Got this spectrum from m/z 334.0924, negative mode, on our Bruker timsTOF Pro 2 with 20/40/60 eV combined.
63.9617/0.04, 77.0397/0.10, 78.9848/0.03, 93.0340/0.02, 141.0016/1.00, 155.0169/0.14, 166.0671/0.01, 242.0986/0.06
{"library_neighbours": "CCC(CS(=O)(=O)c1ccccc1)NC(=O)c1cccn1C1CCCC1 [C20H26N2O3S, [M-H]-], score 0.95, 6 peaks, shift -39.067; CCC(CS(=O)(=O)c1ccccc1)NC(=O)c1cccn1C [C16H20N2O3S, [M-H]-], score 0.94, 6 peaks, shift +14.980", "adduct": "[M-H]-", "neutral_mass": "335.0991", "formula": "C17H18FNO3S", "groups": "amide, sulfone, benzene ring, aryl fluoride", "smiles": "Fc1cccc(CCC(=O)NCCS(=O)(=O)c2ccccc2)c1"}
